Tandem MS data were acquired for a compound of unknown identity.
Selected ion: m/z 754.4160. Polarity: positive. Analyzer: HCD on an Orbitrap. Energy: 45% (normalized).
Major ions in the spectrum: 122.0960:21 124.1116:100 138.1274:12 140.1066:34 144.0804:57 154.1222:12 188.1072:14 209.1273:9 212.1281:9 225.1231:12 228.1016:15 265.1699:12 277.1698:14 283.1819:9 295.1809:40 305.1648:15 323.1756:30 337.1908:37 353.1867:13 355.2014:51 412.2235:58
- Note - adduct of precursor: [M+H]+
- What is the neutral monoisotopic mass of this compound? 753.4101
- Major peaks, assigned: 355.2014 C21H27N2O3+; 337.1908 C21H25N2O2+; 323.1756 C20H23N2O2+; 305.1648 C20H21N2O+; 295.1809 C19H23N2O+; 140.1066 C8H14NO+; 124.1116 C8H14N+; 122.0960 C8H12N+
- Give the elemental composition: C43H55N5O7
- How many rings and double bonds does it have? 19
- Assigned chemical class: Alkaloids and derivatives / Vinca alkaloids
- What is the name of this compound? Desacetylvinblastine amide
- In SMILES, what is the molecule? c1(OC)cc2c(cc1C1(C(=O)OC)CC3CN(CCc4c1[nH]c1ccccc41)CC(O)(CC)C3)C13CCN4CC=CC(CC)(C(O)C(O)(C(N)=O)C1N2C)C43
- Where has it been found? Catharanthus roseus
